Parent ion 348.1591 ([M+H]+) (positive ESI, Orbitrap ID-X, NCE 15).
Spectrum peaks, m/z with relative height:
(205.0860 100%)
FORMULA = C22H21NO3
SMILES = CCOc1ccc(C(=O)CCC(=O)Nc2cccc3ccccc23)cc1
